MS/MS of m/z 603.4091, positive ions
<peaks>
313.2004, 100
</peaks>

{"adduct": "[2M+Na]+", "formula": "C16H26N4O", "precursor_ion": "C32H52N8NaO2+", "fragments": "313.2004 C16H26N4NaO+", "instrument": "Bruker timsTOF Pro 2", "collision_energy": "stepped 20/40/60 eV", "ccs": "243.6"}
